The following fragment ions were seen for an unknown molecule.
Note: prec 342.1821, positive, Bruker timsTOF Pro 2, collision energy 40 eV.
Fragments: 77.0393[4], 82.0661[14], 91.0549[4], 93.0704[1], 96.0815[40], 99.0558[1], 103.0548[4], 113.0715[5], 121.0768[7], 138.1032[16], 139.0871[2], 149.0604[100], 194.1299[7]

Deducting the [M+H]+ adduct from the precursor gives 342.1821 - 1.0073 = 341.1748 Da.
At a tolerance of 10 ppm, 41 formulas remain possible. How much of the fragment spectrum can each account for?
C12H23N9OS +0.6 ppm, 100%
C16H24FN3O4 -0.8 ppm, 100%
C19H23N3O3 +2.6 ppm, 100%
C14H24ClN7O +5.1 ppm, 100%
Fragment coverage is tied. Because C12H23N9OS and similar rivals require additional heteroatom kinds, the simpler C19H23N3O3 is chosen (+2.6 ppm; RDBE 10).
Fragment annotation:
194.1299 C10H16N3O+, loss of C9H8O2
149.0604 C9H9O2+, loss of C10H15N3O
138.1032 C7H12N3+, loss of C12H12O3
121.0768 C7H9N2+, loss of C12H15NO3
96.0815 C6H10N+, loss of C13H14N2O3
Name: rac-2-ethyl-6-[(1R,5R)-1-(5-ethyl-1,3,4-oxadiazol-2-yl)-2-azabicyclo[3.2.0]heptane-2-carbonyl]phenol; Formula: C19H23N3O3; SMILES: CCc1nnc(C23CCC2CCN3C(=O)c2cccc(CC)c2O)o1
